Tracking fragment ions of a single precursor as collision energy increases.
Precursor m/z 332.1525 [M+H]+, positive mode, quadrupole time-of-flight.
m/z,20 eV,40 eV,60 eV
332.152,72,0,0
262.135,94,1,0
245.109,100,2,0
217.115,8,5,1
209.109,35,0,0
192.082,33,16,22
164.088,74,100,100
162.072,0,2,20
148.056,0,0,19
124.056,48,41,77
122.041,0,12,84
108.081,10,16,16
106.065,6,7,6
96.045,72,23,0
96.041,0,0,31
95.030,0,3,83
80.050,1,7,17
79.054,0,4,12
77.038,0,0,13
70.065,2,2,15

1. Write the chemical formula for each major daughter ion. 192.082 C11H11FNO+; 164.088 C10H11FN+; 162.072 C10H9FN+; 148.056 C9H7FN+; 124.056 C7H7FN+; 122.041 C7H5FN+; 96.045 C5H6NO+; 95.030 C6H4F+
2. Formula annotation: C16H18FN5O2
3. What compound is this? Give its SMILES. CC(=O)NCc1cn(C2CCCN(c3cccc(F)c3)C2=O)nn1
